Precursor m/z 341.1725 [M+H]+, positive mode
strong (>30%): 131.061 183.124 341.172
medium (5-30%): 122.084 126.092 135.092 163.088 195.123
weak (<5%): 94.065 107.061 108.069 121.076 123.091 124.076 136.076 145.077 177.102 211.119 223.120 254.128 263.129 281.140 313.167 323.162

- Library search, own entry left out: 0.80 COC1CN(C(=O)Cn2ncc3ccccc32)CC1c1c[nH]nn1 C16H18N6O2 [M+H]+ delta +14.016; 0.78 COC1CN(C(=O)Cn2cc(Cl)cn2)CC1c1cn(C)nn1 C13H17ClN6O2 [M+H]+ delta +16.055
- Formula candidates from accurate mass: C14H29FN2O2S2 (-0.7 ppm), C17H20N6O2 (+1.3 ppm), C15H25N4O3P (-3.5 ppm), C10H25FN8S2 (+7.2 ppm); 48 CHNOPSFCl formulas within 10 ppm
- Predicted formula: C17H20N6O2
- Major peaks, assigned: 195.123 C9H15N4O+, 183.124 C8H15N4O+, 131.061 C8H7N2+
- Which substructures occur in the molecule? amide; methoxy; benzene ring; pyrrolidine; pyrazole
- Translate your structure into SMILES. COC1CN(C(=O)Cn2ncc3ccccc32)CC1c1cn(C)nn1
- MS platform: Bruker timsTOF Pro 2
- Which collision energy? 20 eV
- CCS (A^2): 178.5
